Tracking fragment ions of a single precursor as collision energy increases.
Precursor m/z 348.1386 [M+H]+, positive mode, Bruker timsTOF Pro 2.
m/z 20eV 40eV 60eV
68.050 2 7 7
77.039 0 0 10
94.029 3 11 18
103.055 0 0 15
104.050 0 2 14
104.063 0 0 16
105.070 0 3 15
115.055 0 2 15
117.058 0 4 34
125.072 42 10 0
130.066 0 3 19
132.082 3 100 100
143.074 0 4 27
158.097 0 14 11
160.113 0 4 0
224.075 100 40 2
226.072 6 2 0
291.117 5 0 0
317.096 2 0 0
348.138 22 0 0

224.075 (C11H14NO2S+) is most intense at low collision energy but is overtaken by 132.082 (C9H10N+) at high collision energy.
FRAGMENTS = 224.075 C11H14NO2S+; 158.097 C11H12N+; 143.074 C10H9N+; 132.082 C9H10N+; 130.066 C9H8N+; 125.072 C6H9N2O+; 117.058 C8H7N+; 115.055 C9H7+
FORMULA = C17H21N3O3S
SMILES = CC(c1cccc(N2CCCS2(=O)=O)c1)N(C)C(=O)c1ccc[nH]1
